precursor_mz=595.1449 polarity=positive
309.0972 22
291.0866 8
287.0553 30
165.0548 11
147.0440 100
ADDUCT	[M+H]+
FORMULA	C30H26O13
PRECURSOR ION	C30H27O13+
FRAGMENTS	309.0972 C15H17O7+, 291.0866 C15H15O6+, 287.0553 C15H11O6+, 165.0548 C9H9O3+, 147.0440 C9H7O2+
DIAGNOSTIC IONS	147.0440 = coumaroyl acylium
CLASS	Flavonoid glycosides
NP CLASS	Shikimates and Phenylpropanoids / Flavonoids / Flavonols
GROUPS	ester; phenol; alcohol; glycoside; benzene ring
NAME	Tiliroside
SMILES	O=C(C=Cc1ccc(O)cc1)OCC1OC(Oc2c(-c3ccc(O)cc3)oc3cc(O)cc(O)c3c2=O)C(O)C(O)C1O
INSTRUMENT	Orbitrap ID-X
COLLISION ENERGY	NCE 15%
